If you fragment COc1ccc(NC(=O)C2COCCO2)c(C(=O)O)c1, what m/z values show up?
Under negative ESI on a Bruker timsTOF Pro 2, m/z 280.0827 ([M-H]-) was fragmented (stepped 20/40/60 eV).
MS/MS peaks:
134.025;100 <C7H4NO2->
221.070;50 <C11H11NO4->
280.083;41 <C13H14NO6->
236.093;39 <C12H14NO4->
192.067;17 <C10H10NO3->
106.029;12 <C6H4NO->
107.037;9
78.034;8
177.042;5
101.024;2 <C4H5O3->
CCS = 175.6
